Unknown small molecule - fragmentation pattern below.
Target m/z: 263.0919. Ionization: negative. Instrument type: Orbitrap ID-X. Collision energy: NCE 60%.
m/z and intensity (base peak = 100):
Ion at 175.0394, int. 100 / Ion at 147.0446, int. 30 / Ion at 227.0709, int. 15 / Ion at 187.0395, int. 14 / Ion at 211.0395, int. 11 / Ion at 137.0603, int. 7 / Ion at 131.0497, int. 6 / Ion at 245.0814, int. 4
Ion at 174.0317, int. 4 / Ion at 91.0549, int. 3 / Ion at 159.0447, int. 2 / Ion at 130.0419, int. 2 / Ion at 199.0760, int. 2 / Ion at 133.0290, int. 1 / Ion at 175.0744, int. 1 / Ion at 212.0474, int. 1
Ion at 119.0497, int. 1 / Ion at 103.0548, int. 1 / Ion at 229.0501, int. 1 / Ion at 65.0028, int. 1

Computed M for [M-H]-: 263.0919 + 1.0073 = 264.0992
Entry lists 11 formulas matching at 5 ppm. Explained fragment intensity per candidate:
C12H18F2O2S -1.4 ppm, 73%
C8H17N4O4P +1.6 ppm, 30%
C14H16O5 -2.3 ppm, 86%
C7H13FN6O4 +3.6 ppm, 84%
C5H15F3N6OS +4.4 ppm, 62%
C14H16O5 (-2.3 ppm, RDBE 7) gives the best fit to the product ions.
Assigned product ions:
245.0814 C14H13O4-, loss of water (H2O)
227.0709 C14H11O3-, loss of two waters (H4O2)
211.0395 C13H7O3-, loss of CH8O2
187.0395 C11H7O3-, loss of C3H8O2
175.0394 C10H7O3-, loss of C4H8O2
147.0446 C9H7O2-, loss of C5H8O3
131.0497 C9H7O-, loss of C5H8O4
Which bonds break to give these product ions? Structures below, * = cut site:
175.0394 *Cc1cc2ccc(=O)oc2cc1O
147.0446 *c1cc2ccc(=O)oc2cc1*
Biosynthesis-based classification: Shikimates and Phenylpropanoids / Coumarins / Simple coumarins
Reported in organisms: Peucedanum japonicum
The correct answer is (+)-Peusedanol, C14H16O5, SMILES CC(C)(O)C(O)Cc1cc2ccc(=O)oc2cc1O.
Configuration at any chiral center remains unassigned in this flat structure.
